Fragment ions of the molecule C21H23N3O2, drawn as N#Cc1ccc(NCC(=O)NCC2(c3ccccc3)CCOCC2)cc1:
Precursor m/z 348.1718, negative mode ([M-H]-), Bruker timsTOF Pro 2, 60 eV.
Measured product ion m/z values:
strong (>30%): 102.035 [C7H4N-] 117.046 [C7H5N2-]
medium (5-30%): 131.062 [C8H7N2-]
weak (<5%): 115.030 [C7H3N2-] 129.069
Collision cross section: 189.7
